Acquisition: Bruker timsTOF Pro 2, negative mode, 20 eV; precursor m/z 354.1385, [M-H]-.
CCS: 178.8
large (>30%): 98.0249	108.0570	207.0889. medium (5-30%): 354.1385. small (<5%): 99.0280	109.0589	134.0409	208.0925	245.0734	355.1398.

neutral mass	355.1445
candidate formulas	C10H25N7O3S2 (-0.7 ppm), C10H20ClF2N9O (+2.9 ppm), C12H26ClN5O3S (+3.6 ppm), C18H18FN5O2 (+3.7 ppm); 56 CHNOPSFCl formulas within 10 ppm
formula	C18H18FN5O2
fragments	207.0889 C9H11N4O2-; 108.0570 C5H6N3-; 98.0249 C4H4NO2-
smiles	c1cc2c(CC(NC(C)=O)C(=O)N3CCn4nccc43)c[nH]c2cc1F
